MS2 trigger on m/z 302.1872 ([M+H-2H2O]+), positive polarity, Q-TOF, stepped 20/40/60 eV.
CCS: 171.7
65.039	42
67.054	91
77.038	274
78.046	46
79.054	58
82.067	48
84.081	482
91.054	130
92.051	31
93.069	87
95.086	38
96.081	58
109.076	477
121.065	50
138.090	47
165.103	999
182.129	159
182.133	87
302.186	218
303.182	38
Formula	C17H27N3O4
Fragments	182.129 C9H16N3O+; 165.103 C9H13N2O+; 109.076 C6H9N2+; 84.081 C5H10N+; 77.038 C6H5+
Groups	amide; lactam; methoxy; pyrrolidine
Smiles	COC1CC(C(=O)N2CCCC2)N(C(=O)CC2CCCC(=O)N2)C1
